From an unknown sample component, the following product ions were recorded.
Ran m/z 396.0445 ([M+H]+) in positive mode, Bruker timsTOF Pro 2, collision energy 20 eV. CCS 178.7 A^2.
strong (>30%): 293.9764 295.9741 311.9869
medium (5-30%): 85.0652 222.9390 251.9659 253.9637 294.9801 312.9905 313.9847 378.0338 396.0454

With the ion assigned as [M+H]+, the free molecule has mass 396.0445 - 1.0073 = 395.0372.
The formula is C17H18BrNO5 (+1.0 ppm, RDBE 9).
Proposed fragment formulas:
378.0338 C17H17BrNO4+, loss of water (H2O)
311.9869 C12H11BrNO4+, loss of C5H8O
293.9764 C12H9BrNO3+, loss of C5H10O2
251.9659 C10H7BrNO2+, loss of C7H12O3
222.9390 C9H4BrO2+, loss of C8H15NO3
85.0652 C5H9O+, loss of C12H10BrNO4
Q: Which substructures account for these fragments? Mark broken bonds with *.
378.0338 *C(=O)CCN(C(=O)c1cc2cccc(Br)c2o1)C1CCOCC1
311.9869 *N(CCC(=O)O)C(=O)c1cc2cccc(Br)c2o1
293.9764 *C(=O)CCN(*)C(=O)c1cc2cccc(Br)c2o1
251.9659 *CN(*)C(=O)c1cc2cccc(Br)c2o1
Conclusion: 3-[1-(7-bromo-1-benzofuran-2-yl)-N-(oxan-4-yl)formamido]propanoic acid, C17H18BrNO5, C(CC(=O)O)N(C(=O)c1cc2cccc(Br)c2o1)C1CCOCC1.
